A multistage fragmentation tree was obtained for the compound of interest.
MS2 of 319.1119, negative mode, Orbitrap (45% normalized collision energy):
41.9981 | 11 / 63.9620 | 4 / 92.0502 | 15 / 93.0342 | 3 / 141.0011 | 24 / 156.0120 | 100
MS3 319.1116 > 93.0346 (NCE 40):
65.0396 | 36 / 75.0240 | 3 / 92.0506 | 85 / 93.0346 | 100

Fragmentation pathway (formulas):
C16H19N2O3S- -(C10H14N2O2S)-> C6H5O-
ADDUCT: [M-H]-
FORMULA: C16H20N2O3S
SMILES: Cc1c(C2CCCCC2)noc1NS(=O)(=O)c1ccccc1
